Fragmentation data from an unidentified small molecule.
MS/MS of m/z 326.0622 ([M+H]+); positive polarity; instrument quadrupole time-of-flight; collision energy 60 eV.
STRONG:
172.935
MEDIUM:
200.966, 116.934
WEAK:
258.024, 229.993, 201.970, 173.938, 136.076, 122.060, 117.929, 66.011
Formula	C12H16BrN5O
Smiles	CCn1cc(Br)c(C(=O)N(C)CCn2cccn2)n1
